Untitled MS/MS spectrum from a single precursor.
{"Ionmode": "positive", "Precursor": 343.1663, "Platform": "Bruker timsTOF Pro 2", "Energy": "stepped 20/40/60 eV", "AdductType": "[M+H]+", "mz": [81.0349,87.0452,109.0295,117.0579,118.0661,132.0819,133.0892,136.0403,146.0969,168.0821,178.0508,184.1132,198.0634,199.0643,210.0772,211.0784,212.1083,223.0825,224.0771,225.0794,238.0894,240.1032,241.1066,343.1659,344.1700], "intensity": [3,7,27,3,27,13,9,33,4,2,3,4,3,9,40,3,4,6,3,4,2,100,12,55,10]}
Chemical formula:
C19H22N2O4
Deduced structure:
COC(=O)CCNC(=O)c1ccoc1CN1c2ccccc2CC1C
Which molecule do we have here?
methyl 3-({2-[(2-methyl-2,3-dihydro-1H-indol-1-yl)methyl]furan-3-yl}formamido)propanoate
